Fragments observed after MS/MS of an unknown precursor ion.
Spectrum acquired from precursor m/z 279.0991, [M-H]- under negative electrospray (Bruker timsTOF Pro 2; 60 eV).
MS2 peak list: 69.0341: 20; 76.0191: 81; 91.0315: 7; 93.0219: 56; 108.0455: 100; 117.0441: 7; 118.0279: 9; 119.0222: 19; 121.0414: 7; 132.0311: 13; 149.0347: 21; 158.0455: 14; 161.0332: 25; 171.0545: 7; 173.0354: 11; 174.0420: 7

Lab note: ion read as [M-H]-, so M = 279.0991 + 1.0073 = 280.1064 Da.
Formula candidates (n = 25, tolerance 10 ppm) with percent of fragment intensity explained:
C9H12F4N6 +1.5 ppm, 87%
C13H16N2O5 +1.6 ppm, 100%
C11H18F2N2O2S +2.4 ppm, 90%
C14H12N6O -3.2 ppm, 84%
C14H17FN2OS +6.5 ppm, 90%
Formula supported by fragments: C13H16N2O5, +1.6 ppm, RDBE 7.
Which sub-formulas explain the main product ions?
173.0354 C9H5N2O2-, loss of C4H10O3
158.0455 C6H8NO4-, loss of C7H7NO
149.0347 C7H5N2O2-, loss of C6H10O3
121.0414 C6H5N2O-, loss of C7H10O4
108.0455 C6H6NO-, loss of C7H9NO4
93.0219 C5H3NO-, loss of C8H12NO4
91.0315 C5H3N2-, loss of C8H12O5
76.0191 C5H2N-, loss of C8H13NO5
69.0341 C4H5O-, loss of C9H10N2O4
Give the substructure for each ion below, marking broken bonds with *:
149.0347 *N(*)C(=O)c1ccc(OC)nc1
108.0455 *c1ccc(OC)nc1
93.0219 *Oc1ccc(*)cn1
76.0191 *c1ccc(*)nc1
Hence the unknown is n1cc(C(=O)N2CCC(O)(C(=O)O)CC2)ccc1OC, corresponding to C13H16N2O5.
